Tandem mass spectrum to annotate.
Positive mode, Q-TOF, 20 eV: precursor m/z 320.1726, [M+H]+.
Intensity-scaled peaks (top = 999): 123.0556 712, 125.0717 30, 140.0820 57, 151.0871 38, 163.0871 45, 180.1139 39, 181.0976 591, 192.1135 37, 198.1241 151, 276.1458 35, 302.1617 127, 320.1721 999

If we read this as [M+H]+, the neutral should be 320.1726 - 1.0073 = 319.1653 Da.
Searched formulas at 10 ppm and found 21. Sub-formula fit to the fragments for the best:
C12H22FN5O4 -0.8 ppm, 96%
C13H26N3O4P -2.4 ppm, 96%
C15H21N5O3 +2.8 ppm, 100%
C9H22N9O2P +6.0 ppm, 100%
C10H19F2N9O -8.6 ppm, 98%
Result: C15H21N5O3 (+2.8 ppm, RDBE 8). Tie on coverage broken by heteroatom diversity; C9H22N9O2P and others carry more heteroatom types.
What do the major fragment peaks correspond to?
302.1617 C15H20N5O2+, loss of water (H2O)
198.1241 C9H16N3O2+, loss of C6H6N2O
192.1135 C10H14N3O+, loss of C5H8N2O2
181.0976 C9H13N2O2+, loss of C6H9N3O
180.1139 C9H14N3O+, loss of C6H8N2O2
163.0871 C9H11N2O+, loss of C6H11N3O2
151.0871 C8H11N2O+, loss of C7H11N3O2
140.0820 C6H10N3O+, loss of C9H12N2O2
123.0556 C6H7N2O+, loss of C9H15N3O2
Hence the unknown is CCn1cc(OC2COCC2NC(=O)c2n[nH]c(C)c2C)cn1, corresponding to C15H21N5O3.
